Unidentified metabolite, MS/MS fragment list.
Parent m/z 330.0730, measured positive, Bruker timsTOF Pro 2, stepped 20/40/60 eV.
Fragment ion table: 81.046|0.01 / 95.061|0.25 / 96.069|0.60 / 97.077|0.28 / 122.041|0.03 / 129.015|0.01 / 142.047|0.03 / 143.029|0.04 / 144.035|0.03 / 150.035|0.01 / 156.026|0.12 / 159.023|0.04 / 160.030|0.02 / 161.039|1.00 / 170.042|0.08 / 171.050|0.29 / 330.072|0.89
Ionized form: [M+H]+
The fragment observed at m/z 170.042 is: C8H6F2NO+
Provide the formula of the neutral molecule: C13H13F2N3O3S
Degrees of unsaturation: 8
Structure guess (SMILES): Cc1c(S(=O)(=O)N2CCOc3c2ccc(F)c3F)cnn1C
